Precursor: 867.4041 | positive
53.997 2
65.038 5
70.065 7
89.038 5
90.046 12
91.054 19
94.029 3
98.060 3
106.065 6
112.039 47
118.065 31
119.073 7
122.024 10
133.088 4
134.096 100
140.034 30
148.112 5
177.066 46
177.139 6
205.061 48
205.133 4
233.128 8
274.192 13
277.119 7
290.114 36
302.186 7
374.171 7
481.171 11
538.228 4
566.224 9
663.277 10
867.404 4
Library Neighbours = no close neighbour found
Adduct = [M+H]+
Neutral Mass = 866.3963
Formula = C45H54N8O10
Fragments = 134.096 C9H12N+, 118.065 C8H8N+, 91.054 C7H7+
Rdbe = 23
Name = Pristinamycin IA
Smiles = c1(CC2C(=O)N3CCC(=O)CC3C(=O)NC(c3ccccc3)C(=O)OC(C)C(NC(=O)c3ncccc3O)C(=O)NC(CC)C(=O)N3CCCC3C(=O)N2C)ccc(N(C)C)cc1
Reported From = Streptomyces pristinaespiralis, Streptomyces virginiae
Instrument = Orbitrap ID-X, MSn scans merged into one pseudo-MS2
Collision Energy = merged NCE 20/30/40/60
